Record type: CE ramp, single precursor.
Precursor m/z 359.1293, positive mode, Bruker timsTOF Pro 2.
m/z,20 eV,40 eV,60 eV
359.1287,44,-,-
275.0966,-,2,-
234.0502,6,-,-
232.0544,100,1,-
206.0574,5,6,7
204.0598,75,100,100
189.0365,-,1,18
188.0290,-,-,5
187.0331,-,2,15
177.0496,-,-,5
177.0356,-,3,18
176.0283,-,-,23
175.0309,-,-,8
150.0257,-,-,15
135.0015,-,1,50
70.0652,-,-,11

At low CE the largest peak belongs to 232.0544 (C11H10N3OS+); by high CE, 204.0598 (C10H10N3S+) is largest.
Adduct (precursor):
[M+H]+
Which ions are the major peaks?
232.0544 C11H10N3OS+; 204.0598 C10H10N3S+; 187.0331 C10H7N2S+; 176.0283 C8H6N3S+; 135.0015 C6H3N2S+; 70.0652 C4H8N+
Which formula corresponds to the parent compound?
C16H18N6O2S
In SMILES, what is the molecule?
Cc1noc(C(C)NC(=O)C2CCCN2c2ncnc3sccc23)n1
